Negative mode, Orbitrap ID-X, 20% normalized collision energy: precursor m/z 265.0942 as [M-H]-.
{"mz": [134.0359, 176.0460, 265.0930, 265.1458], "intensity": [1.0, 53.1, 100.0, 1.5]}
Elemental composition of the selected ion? C11H13N4O4-. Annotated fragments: 176.0460 C8H6N3O2-. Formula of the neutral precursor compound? C11H14N4O4. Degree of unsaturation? 7. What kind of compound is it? Organoheterocyclic compounds > Pyrrolopyrimidines. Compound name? Forodesine. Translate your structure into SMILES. O=c1nc[nH]c2c(C3NC(CO)C(O)C3O)c[nH]c12.
